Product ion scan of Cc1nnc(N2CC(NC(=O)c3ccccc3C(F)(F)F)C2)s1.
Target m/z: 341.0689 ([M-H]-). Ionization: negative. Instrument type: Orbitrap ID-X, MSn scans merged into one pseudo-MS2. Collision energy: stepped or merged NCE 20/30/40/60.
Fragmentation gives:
strong (>30%): 68.9957 [CF3-] 145.0269 [C7H4F3-]
medium (5-30%): 41.9983 [CNO-] 57.9754 94.0410 167.0396 [C6H7N4S-] 195.0342 [C7H7N4OS-] 341.0683 [C14H12F3N4OS-]
